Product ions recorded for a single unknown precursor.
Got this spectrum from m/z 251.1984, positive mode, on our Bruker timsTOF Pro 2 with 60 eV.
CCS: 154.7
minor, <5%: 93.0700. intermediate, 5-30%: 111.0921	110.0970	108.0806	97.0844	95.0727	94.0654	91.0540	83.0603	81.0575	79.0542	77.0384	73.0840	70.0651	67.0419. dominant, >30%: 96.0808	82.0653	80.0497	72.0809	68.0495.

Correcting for [M+H]+, the parent compound comes out at 251.1984 - 1.0073 = 250.1911 Da.
Mass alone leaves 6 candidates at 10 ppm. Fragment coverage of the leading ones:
C12H22N6 +2.1 ppm, 97%
C9H23FN6O -2.5 ppm, 27%
C11H27ClN4 -5.2 ppm, 21%
C11H26N2O4 +7.5 ppm, 21%
C16H26O2 -8.6 ppm, 6%
Preferred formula C12H22N6 -- +2.1 ppm, RDBE 5, strongest fragment support.
Identify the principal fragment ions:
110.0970 C7H12N+, loss of C5H11N5
108.0806 C7H10N+, loss of C5H13N5
96.0808 C6H10N+, loss of C6H13N5
94.0654 C6H8N+, loss of C6H15N5
82.0653 C5H8N+, loss of C7H15N5
80.0497 C5H6N+, loss of C7H17N5
77.0384 C6H5+, loss of C6H18N6
72.0809 C4H10N+, loss of C8H13N5
68.0495 C4H6N+, loss of C8H17N5
Substructures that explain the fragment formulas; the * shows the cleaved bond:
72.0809 *CCN(C)C*
Correct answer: CC(c1nnnn1C)N1C2CCC1CN(C)CC2 with formula C12H22N6
